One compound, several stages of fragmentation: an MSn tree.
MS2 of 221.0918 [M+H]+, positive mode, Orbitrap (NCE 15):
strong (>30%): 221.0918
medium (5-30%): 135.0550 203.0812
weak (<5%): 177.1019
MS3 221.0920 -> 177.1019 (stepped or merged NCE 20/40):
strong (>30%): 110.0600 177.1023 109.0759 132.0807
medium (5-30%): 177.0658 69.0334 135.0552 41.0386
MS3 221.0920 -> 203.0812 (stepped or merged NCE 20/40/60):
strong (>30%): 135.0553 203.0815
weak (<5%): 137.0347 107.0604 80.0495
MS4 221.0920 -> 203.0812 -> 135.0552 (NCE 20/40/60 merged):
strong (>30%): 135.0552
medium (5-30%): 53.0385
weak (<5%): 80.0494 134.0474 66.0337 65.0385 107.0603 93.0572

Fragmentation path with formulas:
C11H13N2O3+ -(CO2)-> C10H13N2O+
C11H13N2O3+ -(H2O)-> C11H11N2O2+ -(C4H4O)-> C7H7N2O+
formula	C11H12N2O3
smiles	OC(=O)C1(C(=O)Nc2ccnc(C)c2)CC1
